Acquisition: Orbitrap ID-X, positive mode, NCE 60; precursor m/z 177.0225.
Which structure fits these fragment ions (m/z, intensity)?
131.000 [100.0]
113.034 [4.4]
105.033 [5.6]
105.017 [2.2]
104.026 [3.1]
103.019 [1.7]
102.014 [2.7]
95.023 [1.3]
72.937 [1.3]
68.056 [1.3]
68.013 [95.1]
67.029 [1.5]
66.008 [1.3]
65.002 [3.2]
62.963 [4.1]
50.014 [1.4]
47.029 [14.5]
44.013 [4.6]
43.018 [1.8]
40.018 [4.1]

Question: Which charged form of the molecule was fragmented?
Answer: [M+H]+
Question: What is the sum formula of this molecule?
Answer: C6H6ClFN2O
Question: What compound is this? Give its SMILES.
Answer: FCCOc1cnnc(Cl)c1
Question: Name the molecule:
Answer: 3-Chloro-5-(2-fluoroethoxy)pyridazine
